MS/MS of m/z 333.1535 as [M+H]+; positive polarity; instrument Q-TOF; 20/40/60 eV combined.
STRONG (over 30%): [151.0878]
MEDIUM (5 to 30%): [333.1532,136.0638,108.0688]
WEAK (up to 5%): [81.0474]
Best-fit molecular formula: C14H19F3N4O2
Putative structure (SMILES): CC(C)c1cc(C(=O)N2CC(C(N)=O)C(C(F)(F)F)C2)nn1C
